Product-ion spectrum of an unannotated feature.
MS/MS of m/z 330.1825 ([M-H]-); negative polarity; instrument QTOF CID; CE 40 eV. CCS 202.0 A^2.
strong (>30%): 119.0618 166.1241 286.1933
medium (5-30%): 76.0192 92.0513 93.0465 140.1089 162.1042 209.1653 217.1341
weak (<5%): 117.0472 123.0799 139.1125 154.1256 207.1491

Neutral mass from [M-H]-: 330.1825 + 1.0073 = 331.1898 Da.
Candidate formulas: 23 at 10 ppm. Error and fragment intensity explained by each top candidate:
C18H25N3O3 +0.6 ppm, 100%
C15H26FN3O4 -2.9 ppm, 98%
C12H26N7O2P +3.7 ppm, 100%
C11H22FN9O2 +5.2 ppm, 100%
Result: C18H25N3O3 (+0.6 ppm, RDBE 8). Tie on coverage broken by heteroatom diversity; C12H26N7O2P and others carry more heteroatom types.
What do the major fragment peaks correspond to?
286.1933 C17H24N3O-, loss of carbon dioxide (CO2)
209.1653 C12H21N2O-, loss of C6H3NO2
166.1241 C10H16NO-, loss of C8H8N2O2
162.1042 C9H12N3-, loss of C9H12O3
140.1089 C8H14NO-, loss of C10H10N2O2
119.0618 C7H7N2-, loss of C11H17NO3
93.0465 C5H5N2-, loss of C13H19NO3
92.0513 C6H6N-, loss of C12H18N2O3
76.0192 C5H2N-, loss of C13H22N2O3
Putative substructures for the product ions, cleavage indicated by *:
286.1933 *c1ccc(N2CCN(C(=O)C3CC3C(C)(C)C)CC2)nc1
209.1653 *N1CCN(C(=O)C2CC2C(C)(C)C)CC1
162.1042 *c1ccc(N2CCN(*)CC2)nc1
140.1089 *N(*)C(=O)C1CC1C(C)(C)C
So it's CC(C)(C)C1CC1C(=O)N1CCN(c2ccc(C(=O)O)cn2)CC1, which fits C18H25N3O3.
